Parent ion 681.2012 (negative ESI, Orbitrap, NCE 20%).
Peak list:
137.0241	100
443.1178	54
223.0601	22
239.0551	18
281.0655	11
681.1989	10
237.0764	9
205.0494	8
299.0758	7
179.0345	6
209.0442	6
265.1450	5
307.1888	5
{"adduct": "[M-H]-", "formula": "C31H38O17", "smiles": "COc1cc(C=CC(=O)OC2C(O)C(CO)OC2(CO)OC2OC(COC(=O)c3ccc(O)cc3)C(O)C(O)C2O)cc(OC)c1OC", "name": "Tenuifoliside A"}
